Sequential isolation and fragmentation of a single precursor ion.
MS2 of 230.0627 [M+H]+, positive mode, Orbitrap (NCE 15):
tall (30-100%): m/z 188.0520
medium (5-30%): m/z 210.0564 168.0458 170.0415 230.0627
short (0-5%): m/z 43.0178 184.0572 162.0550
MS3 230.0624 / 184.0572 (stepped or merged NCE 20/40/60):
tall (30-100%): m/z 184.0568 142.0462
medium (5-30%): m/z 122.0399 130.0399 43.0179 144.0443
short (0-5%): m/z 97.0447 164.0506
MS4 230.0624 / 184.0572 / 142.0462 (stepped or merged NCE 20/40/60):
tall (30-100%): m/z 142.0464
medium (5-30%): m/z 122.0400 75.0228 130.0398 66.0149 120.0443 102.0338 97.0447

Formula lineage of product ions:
C10H10F2NO3+, minus CH2O2 gives C9H8F2NO+, minus C2H2O gives C7H6F2N+
1. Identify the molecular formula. C10H9F2NO3
2. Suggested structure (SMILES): CC(=O)Nc1ccccc1C(F)(F)C(=O)O
